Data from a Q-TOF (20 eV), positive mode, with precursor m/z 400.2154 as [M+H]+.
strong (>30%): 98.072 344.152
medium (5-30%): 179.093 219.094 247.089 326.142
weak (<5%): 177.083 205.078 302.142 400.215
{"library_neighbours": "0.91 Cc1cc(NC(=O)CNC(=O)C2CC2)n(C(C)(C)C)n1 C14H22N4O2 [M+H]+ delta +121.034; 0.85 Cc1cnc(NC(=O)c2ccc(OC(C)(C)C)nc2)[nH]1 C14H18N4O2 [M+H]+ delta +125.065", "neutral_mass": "399.2071", "candidate_formulas": "C21H26FN5O2 (+2.7 ppm), C17H31F2NO7 (+3.2 ppm), C18H30FN5O2S (-5.8 ppm); 61 CHNOPSFCl formulas within 10 ppm", "formula": "C21H26FN5O2", "smiles": "CC(=O)NC(Cc1c[nH]c2cc(F)ccc12)C(=O)Nc1cc(C)nn1C(C)(C)C"}
